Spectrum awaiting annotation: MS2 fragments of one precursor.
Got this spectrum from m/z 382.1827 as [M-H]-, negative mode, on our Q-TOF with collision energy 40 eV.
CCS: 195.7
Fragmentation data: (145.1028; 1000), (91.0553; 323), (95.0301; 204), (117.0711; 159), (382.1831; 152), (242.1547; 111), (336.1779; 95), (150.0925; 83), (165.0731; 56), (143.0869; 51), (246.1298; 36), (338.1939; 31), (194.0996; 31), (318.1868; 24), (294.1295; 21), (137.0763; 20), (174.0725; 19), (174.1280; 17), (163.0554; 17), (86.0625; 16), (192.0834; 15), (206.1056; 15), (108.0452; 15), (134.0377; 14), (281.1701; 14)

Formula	C23H26FNO3
Groups	carboxylic acid; amide; benzene ring; piperidine; aryl fluoride
Smiles	CC(C)(C(=O)N1CCC(Cc2ccccc2C(=O)O)CC1)c1ccc(F)cc1
Name	2-({1-[2-(4-fluorophenyl)-2-methylpropanoyl]piperidin-4-yl}methyl)benzoic acid
